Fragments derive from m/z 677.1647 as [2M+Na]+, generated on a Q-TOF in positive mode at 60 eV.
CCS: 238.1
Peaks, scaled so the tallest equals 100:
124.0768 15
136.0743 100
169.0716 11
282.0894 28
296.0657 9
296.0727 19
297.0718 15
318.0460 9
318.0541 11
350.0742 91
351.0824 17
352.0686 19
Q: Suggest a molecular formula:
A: C15H18ClNO5
Q: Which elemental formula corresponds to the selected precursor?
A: C30H36Cl2N2NaO10+
Q: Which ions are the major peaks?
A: 296.0657 C12H16ClNNaO4+; 282.0894 C14H17ClNO3+; 136.0743 C6H11NNaO+; 124.0768 C7H10NO+
Q: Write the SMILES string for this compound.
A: COCC1(C(=O)O)CCCN1C(=O)COc1cccc(Cl)c1
